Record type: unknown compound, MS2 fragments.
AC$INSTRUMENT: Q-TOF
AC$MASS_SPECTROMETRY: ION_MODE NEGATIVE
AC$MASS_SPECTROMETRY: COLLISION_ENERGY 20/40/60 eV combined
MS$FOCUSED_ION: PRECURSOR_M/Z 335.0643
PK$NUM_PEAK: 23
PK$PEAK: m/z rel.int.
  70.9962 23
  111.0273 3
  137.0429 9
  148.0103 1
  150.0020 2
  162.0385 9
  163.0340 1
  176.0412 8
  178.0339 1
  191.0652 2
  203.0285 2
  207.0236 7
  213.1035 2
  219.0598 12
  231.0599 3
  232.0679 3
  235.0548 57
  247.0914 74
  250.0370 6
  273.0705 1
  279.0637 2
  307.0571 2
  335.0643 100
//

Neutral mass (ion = [M-H]-): 335.0643 + 1.0073 = 336.0716 Da.
Accurate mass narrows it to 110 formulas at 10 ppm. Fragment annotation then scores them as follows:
C8H15F3N4O5S +0.2 ppm, 98%
C14H16N4O2S2 +0.3 ppm, 100%
C9H19F2N2O5PS -1.4 ppm, 84%
C13H18ClFN2O3S +1.5 ppm, 94%
C12H18FN2O4PS +2.0 ppm, 96%
In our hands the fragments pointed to C14H16N4O2S2: +0.3 ppm, RDBE 9.
MS2 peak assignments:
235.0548 C11H11N2O2S-, loss of C3H4N2S
219.0598 C11H11N2OS-, loss of C3H4N2OS
207.0236 C9H7N2O2S-, loss of C5H8N2S
176.0412 C9H8N2S-, loss of C5H7N2O2S
162.0385 C9H8NS-, loss of C5H7N3O2S
137.0429 C8H9S-, loss of C6H6N4O2S
For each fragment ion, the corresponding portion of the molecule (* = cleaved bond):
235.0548 *C(=O)Nc1sc2c(c1C(=O)NC)CCCC2
137.0429 *c1sc2c(c1*)CCCC2
Answer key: 4-methyl-N-[3-(methylcarbamoyl)-4,5,6,7-tetrahydro-1-benzothiophen-2-yl]-1,2,3-thiadiazole-5-carboxamide (C14H16N4O2S2); SMILES CNC(=O)c1c(NC(=O)c2snnc2C)sc2c1CCCC2
